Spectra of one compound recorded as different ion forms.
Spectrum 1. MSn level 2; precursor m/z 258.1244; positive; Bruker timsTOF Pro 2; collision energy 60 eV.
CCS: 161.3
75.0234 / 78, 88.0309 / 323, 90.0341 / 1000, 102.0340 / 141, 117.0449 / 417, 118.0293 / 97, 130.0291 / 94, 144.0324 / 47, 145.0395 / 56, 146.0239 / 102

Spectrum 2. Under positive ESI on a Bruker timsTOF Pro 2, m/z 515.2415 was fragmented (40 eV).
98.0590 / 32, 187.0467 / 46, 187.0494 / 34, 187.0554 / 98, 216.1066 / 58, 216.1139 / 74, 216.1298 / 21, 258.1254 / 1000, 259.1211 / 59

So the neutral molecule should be 257.1171 from 258.1244 as [M+H]+; 257.1171 from 515.2415 as [2M+H]+.
{"formula": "C14H15N3O2", "fragments": "from the [2M+H]+ precursor, 258.1254 C14H16N3O2+, 216.1139 C12H14N3O+, 187.0494 C10H7N2O2+, 98.0590 C5H8NO+", "smiles": "Cc1nc(-c2cccc(C(=O)N3CCCC3)c2)no1", "name": "5-methyl-3-[3-(pyrrolidine-1-carbonyl)phenyl]-1,2,4-oxadiazole"}
